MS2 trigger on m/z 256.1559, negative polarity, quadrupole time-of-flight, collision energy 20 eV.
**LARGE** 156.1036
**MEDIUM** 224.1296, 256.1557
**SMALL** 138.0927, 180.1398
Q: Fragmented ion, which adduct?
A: [M-H]-
Q: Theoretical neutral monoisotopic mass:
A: 257.1627
Q: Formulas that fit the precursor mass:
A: C13H23NO4 (+1.8 ppm), C14H19N5 (-3.4 ppm), C14H24FNS (+7.1 ppm), C11H20FN5O (-7.8 ppm)
Q: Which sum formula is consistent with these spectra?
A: C13H23NO4
Q: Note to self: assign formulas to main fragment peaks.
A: 224.1296 C12H18NO3-, 156.1036 C8H14NO2-
Q: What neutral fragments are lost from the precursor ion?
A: CH4O (methanol) to 224.1296
Q: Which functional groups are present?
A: carboxylic acid, amide, methoxy, piperidine
Q: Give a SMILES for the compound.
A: COC(C)CC(=O)N1CCCCC1CCC(=O)O
